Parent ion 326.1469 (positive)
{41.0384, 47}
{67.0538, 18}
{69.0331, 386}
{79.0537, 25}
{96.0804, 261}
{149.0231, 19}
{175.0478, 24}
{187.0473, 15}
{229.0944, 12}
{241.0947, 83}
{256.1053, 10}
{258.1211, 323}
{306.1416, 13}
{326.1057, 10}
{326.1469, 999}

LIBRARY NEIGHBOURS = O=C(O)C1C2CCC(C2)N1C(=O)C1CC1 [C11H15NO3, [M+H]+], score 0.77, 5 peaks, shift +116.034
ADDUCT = [M+H]+
FORMULA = C16H18F3N3O
FRAGMENTS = 258.1211 C12H15F3N3+; 241.0947 C12H12F3N2+; 96.0804 C6H10N+; 69.0331 C4H5O+; 41.0384 C3H5+
GROUPS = amide; pyridine; pyrrolidine; trifluoromethyl
SMILES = O=C(C1CC1)N1CCC2CN(c3ccc(C(F)(F)F)cn3)CC21
INSTRUMENT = Orbitrap ID-X
COLLISION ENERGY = NCE 20/45/60 merged
